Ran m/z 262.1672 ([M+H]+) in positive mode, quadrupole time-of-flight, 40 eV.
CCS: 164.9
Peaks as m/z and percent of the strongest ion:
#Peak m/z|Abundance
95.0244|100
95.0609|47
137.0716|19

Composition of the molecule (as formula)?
C13H19N5O
Compound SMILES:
CN(Cc1nccn1C)C(=O)c1cnn(C(C)C)c1
What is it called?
N-methyl-N-[(1-methyl-1H-imidazol-2-yl)methyl]-1-(propan-2-yl)-1H-pyrazole-4-carboxamide
